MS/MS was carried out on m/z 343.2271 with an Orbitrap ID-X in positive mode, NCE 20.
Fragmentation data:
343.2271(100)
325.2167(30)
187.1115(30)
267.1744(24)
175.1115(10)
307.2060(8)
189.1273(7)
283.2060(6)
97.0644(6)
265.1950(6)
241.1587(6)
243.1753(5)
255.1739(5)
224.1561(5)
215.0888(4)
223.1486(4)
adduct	[M+H]+
neutral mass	342.2195
precursor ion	C22H31O3+
fragments	325.2167 C22H29O2+; 307.2060 C22H27O+; 267.1744 C19H23O+; 187.1115 C13H15O+; 175.1115 C12H15O+
formula	C22H30O3
rdbe	8
class	Lipids and lipid-like molecules > Steroids and steroid derivatives > Pregnane steroids
smiles	CC(=O)C1(O)CCC2C3C=C(C)C4=CC(=O)CCC4(C)C3CCC21C
name	megestrol
